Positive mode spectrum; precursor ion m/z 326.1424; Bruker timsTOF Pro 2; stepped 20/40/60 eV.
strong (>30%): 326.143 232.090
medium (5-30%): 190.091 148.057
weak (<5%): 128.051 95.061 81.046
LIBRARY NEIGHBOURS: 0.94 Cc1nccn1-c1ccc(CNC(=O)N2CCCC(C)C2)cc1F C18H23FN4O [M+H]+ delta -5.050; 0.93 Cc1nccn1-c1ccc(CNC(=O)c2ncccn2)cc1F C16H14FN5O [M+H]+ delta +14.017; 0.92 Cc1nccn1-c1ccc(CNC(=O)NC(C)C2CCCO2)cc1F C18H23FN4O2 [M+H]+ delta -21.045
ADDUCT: [M+H]+
NEUTRAL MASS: 325.1339
CANDIDATE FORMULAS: C9H20F5N5S (-2.6 ppm), C17H19N5S (-3.1 ppm), C17H16FN5O (+3.8 ppm), C13H25Cl2N3O2 (+8.4 ppm), C14H22F3NO2S (+8.6 ppm); 37 CHNOPSFCl formulas within 10 ppm
FORMULA: C17H16FN5O
SMILES: Cc1cnc(C(=O)NCc2ccc(-n3ccnc3C)c(F)c2)cn1
